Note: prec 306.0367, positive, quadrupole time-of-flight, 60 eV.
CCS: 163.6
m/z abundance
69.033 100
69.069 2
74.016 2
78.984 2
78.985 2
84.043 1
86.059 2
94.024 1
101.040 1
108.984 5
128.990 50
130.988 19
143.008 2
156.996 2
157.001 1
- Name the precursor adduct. [M+H]+
- Formula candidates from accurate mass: C12H13ClFNO3S (+1.8 ppm), C15H6F3NO3 (-1.8 ppm), C9H14ClF2NO4S (-1.9 ppm), C10H4FN7O4 (-4.8 ppm), C8H17FNO4PS2 (-8.7 ppm); 69 CHNOPSFCl formulas within 10 ppm
- Which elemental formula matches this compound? C12H13ClFNO3S
- Give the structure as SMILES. O=C(NCCS(=O)(=O)c1ccc(Cl)c(F)c1)C1CC1
